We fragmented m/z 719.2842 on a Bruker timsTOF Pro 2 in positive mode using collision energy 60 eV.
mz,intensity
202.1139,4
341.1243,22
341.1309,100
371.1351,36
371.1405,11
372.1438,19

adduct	[2M+Na]+
formula	C18H21FN2O4
